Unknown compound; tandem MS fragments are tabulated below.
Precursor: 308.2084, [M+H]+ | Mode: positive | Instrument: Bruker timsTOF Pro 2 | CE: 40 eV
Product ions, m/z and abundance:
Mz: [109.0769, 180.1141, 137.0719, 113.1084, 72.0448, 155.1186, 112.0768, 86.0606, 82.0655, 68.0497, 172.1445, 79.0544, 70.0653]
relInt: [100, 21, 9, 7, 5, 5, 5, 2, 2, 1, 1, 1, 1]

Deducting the [M+H]+ adduct from the precursor gives 308.2084 - 1.0073 = 307.2011 Da.
Within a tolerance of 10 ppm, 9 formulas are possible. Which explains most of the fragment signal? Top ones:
C15H25N5O2 +1.0 ppm, 100%
C12H26FN5O3 -2.7 ppm, 99%
C10H26ClN9 +3.8 ppm, 31%
C13H30N3O3P -4.4 ppm, 99%
C13H24F3N5 +8.9 ppm, 88%
We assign C15H25N5O2, which fits the MS/MS peaks best (+1.0 ppm; RDBE = 6).
Top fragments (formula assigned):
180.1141 C9H14N3O+, loss of C6H12N2O
155.1186 C8H15N2O+, loss of C7H11N3O
137.0719 C7H9N2O+, loss of C8H17N3O
113.1084 C6H13N2+, loss of C9H13N3O2
112.0768 C6H10NO+, loss of C9H16N4O
109.0769 C6H9N2+, loss of C9H17N3O2
72.0448 C3H6NO+, loss of C12H20N4O
These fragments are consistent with N-[2-(4-acetylpiperazin-1-yl)ethyl]-2-(3,5-dimethyl-1H-pyrazol-1-yl)acetamide, C15H25N5O2 (CC(=O)N1CCN(CCNC(=O)Cn2nc(C)cc2C)CC1).
